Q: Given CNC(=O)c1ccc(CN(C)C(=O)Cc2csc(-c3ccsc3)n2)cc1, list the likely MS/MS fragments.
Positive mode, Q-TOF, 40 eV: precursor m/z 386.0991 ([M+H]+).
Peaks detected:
# +++ over 30%
120.0812	148.0763
# ++ 5 to 30%
179.1185	179.9942	268.0251	270.0411	296.0203
# + up to 5%
91.0540	107.0494	181.9901	207.9887	327.0626	355.0581
CCS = 190.0
